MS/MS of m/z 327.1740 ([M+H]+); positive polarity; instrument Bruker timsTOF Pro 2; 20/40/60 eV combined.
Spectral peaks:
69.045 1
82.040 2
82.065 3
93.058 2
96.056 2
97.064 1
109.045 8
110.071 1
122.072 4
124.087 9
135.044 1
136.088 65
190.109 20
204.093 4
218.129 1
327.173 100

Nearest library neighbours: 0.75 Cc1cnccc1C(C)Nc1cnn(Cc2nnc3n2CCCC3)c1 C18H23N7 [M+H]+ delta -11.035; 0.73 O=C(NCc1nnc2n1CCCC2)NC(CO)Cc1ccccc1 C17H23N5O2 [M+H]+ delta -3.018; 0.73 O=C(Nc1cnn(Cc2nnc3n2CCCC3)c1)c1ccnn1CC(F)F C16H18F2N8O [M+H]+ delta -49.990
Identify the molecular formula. C17H19FN6
Do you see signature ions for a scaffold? 109.045 = fluorobenzyl
What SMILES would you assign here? n1(Cc2nnc3n2CCCC3)cc(NCc2cccc(F)c2)cn1
